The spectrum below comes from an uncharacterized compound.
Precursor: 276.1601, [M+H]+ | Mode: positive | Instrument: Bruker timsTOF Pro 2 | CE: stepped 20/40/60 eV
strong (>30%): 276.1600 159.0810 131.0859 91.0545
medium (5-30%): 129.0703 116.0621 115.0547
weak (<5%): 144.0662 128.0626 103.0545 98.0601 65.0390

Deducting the [M+H]+ adduct from the precursor gives 276.1601 - 1.0073 = 275.1528 Da.
Filtering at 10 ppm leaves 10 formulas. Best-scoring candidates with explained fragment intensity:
C16H21NO3 +2.5 ppm, 94%
C14H23F2NS +3.3 ppm, 26%
C10H22N5O2P +6.2 ppm, 56%
C14H18FN5 -6.5 ppm, 67%
C9H18FN7O2 +8.1 ppm, 94%
Fragment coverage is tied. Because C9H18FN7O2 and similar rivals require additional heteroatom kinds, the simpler C16H21NO3 is chosen (+2.5 ppm; RDBE 7).
Fragment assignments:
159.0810 C11H11O+, loss of C5H11NO2
131.0859 C10H11+, loss of C6H11NO3
129.0703 C10H9+, loss of C6H13NO3
116.0621 C9H8+, loss of C7H14NO3
91.0545 C7H7+, loss of C9H15NO3; benzyl/tropylium
We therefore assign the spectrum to O=C(c1cccc2c1CCCC2)N1CC(O)C(CO)C1, a compound of formula C16H21NO3.
